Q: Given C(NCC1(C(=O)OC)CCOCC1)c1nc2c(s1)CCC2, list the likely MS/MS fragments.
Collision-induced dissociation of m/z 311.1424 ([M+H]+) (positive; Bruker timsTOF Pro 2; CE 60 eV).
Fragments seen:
138.0378 | 999
97.0111 | 688
111.0269 | 162
94.0654 | 108
126.0380 | 80
77.0386 | 78
105.0573 | 71
68.9794 | 67
Collision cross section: 173.4
